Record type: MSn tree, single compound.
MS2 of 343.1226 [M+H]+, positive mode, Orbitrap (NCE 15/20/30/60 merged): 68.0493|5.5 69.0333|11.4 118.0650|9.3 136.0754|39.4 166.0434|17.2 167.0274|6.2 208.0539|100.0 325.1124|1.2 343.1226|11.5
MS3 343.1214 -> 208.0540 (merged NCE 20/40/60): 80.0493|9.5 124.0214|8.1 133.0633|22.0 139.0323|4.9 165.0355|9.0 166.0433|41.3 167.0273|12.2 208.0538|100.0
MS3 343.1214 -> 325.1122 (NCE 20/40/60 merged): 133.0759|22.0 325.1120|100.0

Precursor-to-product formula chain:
C17H19N4O2S+ -(C8H9NO)-> C9H10N3OS+
C17H19N4O2S+ -(H2O)-> C17H17N4OS+
Identify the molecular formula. C17H18N4O2S
Any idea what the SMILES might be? CC(=O)Nc1ccc2nc(NC(=O)CCCn3cccc3)sc2c1
